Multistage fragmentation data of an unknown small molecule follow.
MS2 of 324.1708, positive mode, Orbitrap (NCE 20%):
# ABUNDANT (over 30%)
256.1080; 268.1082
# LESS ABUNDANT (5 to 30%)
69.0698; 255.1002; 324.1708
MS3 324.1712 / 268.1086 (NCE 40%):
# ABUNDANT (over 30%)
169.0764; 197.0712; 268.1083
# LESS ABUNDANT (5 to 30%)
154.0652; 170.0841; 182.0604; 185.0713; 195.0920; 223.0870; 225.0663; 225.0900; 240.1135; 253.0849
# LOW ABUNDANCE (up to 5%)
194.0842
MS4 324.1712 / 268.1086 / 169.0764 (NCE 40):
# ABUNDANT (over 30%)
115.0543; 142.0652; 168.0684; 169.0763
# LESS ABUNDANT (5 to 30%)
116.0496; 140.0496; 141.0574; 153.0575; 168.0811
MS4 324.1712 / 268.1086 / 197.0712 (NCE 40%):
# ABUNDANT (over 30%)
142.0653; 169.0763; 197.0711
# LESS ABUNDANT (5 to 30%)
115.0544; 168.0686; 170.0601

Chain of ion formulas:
C19H22N3O2+, minus C4H8 gives C15H14N3O2+, minus C4H5NO2 gives C11H9N2+
Q: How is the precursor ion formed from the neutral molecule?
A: [M+H]+
Q: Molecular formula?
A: C19H21N3O2
Q: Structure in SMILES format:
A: C=CC(C)(C)c1[nH]c2ccccc2c1C=C1NC(=O)C(C)NC1=O
Q: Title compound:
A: neoechinulin A
